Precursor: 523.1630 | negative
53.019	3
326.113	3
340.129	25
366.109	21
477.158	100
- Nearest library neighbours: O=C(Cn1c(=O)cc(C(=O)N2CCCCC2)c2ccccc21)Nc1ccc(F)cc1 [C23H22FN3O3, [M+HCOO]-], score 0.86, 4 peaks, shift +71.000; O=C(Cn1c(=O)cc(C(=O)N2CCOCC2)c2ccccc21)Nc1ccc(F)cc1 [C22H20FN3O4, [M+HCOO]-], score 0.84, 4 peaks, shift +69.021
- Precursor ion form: [M+HCOO]-
- Computed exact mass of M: 478.1652
- Which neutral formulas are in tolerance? C25H23FN4O5 (-0.9 ppm), C17H25ClF2N8O4 (-1.5 ppm), C16H22F4N10OS (+2.7 ppm); 161 CHNOPSFCl formulas within 5 ppm
- Best-fit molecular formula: C25H23FN4O5
- Give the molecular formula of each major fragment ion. 477.158 C25H22FN4O5-, 366.109 C19H16N3O5-, 340.129 C18H18N3O4-, 326.113 C17H16N3O4-
- Annotated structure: COc1ccc(CCn2c(=O)c3ncccc3n(CC(=O)Nc3ccc(F)cc3)c2=O)cc1OC
- Instrument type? Orbitrap ID-X
- Which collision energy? NCE 20
